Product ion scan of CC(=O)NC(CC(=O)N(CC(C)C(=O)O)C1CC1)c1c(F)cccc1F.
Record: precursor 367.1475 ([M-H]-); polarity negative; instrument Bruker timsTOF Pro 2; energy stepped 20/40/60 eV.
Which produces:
above 30% of base peak: 142.0874
5-30%: 199.0878, 200.0718, 222.0736, 261.1042, 308.1101, 367.1469
below 5%: 73.0285, 93.0135, 97.0762, 113.0203, 114.0554, 137.0403, 159.0321, 160.0400, 200.0521
Ion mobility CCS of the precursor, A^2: 184.2
